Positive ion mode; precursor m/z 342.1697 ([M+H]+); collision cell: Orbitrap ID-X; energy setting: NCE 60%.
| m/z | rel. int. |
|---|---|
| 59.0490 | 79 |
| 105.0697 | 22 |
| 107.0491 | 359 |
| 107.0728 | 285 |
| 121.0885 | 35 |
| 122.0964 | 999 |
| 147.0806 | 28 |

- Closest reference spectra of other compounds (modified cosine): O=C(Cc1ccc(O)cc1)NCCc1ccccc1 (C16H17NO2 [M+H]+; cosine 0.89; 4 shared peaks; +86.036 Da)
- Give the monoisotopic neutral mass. 341.1627
- Which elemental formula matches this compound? C20H23NO4
- Write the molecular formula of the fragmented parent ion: C20H24NO4+
- Annotated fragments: 122.0964 C8H12N+, 121.0885 C8H11N+, 107.0728 C7H9N+, 107.0491 C7H7O+, 59.0490 C3H7O+
- Does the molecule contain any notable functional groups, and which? carboxylic acid, amide, benzene ring
- Annotated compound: Efaproxiral
- Inferred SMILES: Cc1cc(C)cc(NC(=O)Cc2ccc(OC(C)(C)C(=O)O)cc2)c1
